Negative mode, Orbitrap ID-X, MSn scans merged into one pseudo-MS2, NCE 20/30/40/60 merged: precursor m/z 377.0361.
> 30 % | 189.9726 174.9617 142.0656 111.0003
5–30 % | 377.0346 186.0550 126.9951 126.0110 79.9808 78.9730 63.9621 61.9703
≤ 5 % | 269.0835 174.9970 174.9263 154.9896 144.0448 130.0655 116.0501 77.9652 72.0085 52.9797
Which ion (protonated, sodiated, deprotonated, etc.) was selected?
[M-H]-
What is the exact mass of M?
378.0441
Provide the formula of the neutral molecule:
C17H15ClN2O4S
Proposed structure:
O=C(O)C(Cc1c[nH]c2ccccc12)NS(=O)(=O)c1ccc(Cl)cc1
